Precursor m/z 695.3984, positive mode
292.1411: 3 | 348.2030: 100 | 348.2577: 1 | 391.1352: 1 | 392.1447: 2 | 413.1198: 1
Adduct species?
[2M+H]+
What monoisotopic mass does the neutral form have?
347.1957
MolecularFormula:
C17H25N5O3
Key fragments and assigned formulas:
348.2030 C17H26N5O3+
Any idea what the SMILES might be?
COC1CC(c2nc(C)no2)N(C(=O)c2cc(C)n(C(C)(C)C)n2)C1
Which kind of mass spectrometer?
Bruker timsTOF Pro 2
Energy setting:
20 eV
Collision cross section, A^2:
256.3
